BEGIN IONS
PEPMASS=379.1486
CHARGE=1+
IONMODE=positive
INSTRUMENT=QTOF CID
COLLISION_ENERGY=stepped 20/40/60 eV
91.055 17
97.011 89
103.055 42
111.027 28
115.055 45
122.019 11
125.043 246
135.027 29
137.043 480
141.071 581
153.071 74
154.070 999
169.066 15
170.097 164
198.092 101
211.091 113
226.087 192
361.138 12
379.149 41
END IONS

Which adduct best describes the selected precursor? [M+H]+
Monoisotopic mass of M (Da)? 378.1402
What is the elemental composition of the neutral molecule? C22H22N2O2S
Detected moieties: amide, benzene ring, thiophene
Please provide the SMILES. CC1c2ccsc2CCN1C(=O)CNC(=O)Cc1cccc2ccccc12
So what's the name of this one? N-(2-{4-methyl-4H,5H,6H,7H-thieno[3,2-c]pyridin-5-yl}-2-oxoethyl)-2-(naphthalen-1-yl)acetamide
